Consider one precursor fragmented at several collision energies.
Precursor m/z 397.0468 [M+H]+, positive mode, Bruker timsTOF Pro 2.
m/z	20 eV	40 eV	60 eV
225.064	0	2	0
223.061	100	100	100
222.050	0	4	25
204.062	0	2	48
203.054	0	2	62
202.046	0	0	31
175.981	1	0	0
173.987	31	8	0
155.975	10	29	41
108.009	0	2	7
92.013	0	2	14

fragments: 204.062 C12H8F2N+; 202.046 C12H6F2N+; 173.987 C5H4NO4S+; 155.975 C5H2NO3S+; 92.013 C5H2NO+
formula: C17H11F3N2O4S
smiles: O=C(O)c1cc(S(=O)(=O)Nc2ccccc2-c2cc(F)c(F)c(F)c2)c[nH]1
